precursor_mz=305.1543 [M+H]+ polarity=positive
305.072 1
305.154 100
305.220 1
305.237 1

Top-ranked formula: C14H20N6S. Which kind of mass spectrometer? Orbitrap ID-X. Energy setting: NCE 20%.
